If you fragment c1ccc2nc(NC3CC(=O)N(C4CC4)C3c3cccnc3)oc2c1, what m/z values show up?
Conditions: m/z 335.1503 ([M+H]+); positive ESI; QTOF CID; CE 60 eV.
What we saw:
LARGE (above 30% of base peak): [91.0551 117.0581 118.0660 135.0562 144.0692 145.0770]
MEDIUM (5-30%): [89.0395 92.0501 93.0344 116.0498 131.0614 157.0764 158.0845 173.1081]
SMALL (below 5%): [90.0473 130.0661]
